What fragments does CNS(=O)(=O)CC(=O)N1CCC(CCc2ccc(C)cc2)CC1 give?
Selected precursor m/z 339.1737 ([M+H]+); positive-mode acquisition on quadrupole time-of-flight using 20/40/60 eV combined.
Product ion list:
105.0701(72%)
131.0857(18%)
145.1012(9%)
202.1595(20%)
216.1752(21%)
230.1545(10%)
244.1701(7%)
308.1320(100%)
CCS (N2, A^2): 186.7
